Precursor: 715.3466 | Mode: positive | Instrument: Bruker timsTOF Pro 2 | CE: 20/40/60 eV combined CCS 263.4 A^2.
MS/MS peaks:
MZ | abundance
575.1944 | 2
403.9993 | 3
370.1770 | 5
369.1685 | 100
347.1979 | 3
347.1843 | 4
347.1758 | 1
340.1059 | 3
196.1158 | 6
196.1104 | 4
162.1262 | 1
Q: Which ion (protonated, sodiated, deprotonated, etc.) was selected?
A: [2M+Na]+
Q: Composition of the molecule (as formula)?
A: C21H22N4O
Q: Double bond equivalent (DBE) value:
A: 13
Q: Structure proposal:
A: CCN(C(=O)c1cnccn1)C(c1cccnc1)c1cc(C)cc(C)c1
